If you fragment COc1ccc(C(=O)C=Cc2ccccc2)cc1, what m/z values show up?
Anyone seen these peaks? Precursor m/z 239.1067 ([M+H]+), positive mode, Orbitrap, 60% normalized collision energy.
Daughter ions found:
[m/z 135.044 I 15 (C8H7O2+); m/z 131.049 I 20 (C9H7O+); m/z 125.059 I 4; m/z 103.054 I 100 (C8H7+); m/z 95.049 I 14 (C6H7O+); m/z 92.025 I 2 (C6H4O+); m/z 79.054 I 5 (C6H7+); m/z 77.038 I 2 (C6H5+)]
